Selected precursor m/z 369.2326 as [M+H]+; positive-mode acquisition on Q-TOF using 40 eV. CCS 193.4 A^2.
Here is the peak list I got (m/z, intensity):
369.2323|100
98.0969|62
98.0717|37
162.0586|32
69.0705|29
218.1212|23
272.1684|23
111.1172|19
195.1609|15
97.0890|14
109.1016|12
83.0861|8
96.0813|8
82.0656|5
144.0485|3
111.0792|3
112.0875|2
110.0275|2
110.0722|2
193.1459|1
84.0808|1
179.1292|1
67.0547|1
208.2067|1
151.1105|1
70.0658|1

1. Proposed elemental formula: C18H32N4O2S
2. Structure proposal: Cc1nc(C)n(CC2CCCN(S(=O)(=O)CCC3CCCCC3)C2)n1
